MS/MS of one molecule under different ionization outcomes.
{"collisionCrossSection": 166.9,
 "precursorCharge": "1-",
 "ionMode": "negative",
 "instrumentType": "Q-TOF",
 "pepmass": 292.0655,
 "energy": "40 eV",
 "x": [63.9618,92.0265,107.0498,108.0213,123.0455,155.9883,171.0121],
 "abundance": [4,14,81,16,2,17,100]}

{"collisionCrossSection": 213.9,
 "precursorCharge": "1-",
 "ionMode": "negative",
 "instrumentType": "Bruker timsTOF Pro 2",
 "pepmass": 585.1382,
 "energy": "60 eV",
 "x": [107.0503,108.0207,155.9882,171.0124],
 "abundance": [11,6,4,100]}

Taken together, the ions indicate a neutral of 293.0728 from 292.0655 as [M-H]-, 293.0727 from 585.1382 as [2M-H]-.
Formula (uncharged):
C14H15NO4S
For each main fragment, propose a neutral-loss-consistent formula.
from the [M-H]- precursor, 171.0121 C7H7O3S-, 155.9883 C6H4O3S-, 107.0498 C7H7O-, 92.0265 C6H4O-, 63.9618 O2S-
Translate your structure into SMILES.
COc1ccc(S(=O)(=O)Nc2ccc(C)cc2O)cc1
